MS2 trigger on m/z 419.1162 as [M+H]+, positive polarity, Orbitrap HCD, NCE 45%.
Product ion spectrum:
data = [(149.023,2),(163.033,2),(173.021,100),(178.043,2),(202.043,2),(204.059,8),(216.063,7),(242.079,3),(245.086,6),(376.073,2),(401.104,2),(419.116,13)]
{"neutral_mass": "418.1075", "precursor_ion": "C20H18F3N4OS+", "formula": "C20H17F3N4OS", "smiles": "C(=O)(c1ccc(C(F)(F)F)cc1)N1CCN(c2ccc(-c3cccs3)nn2)CC1"}
